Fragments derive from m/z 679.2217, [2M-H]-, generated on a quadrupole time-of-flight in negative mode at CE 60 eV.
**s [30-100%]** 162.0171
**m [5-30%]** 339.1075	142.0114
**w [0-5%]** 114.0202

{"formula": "C15H15F3N4O2", "fragments": "339.1075 C15H14F3N4O2-, 142.0114 C6H2F2NO-", "smiles": "CN(C)c1ncccc1CNC(=O)c1ccc(C(F)(F)F)c(=O)[nH]1"}
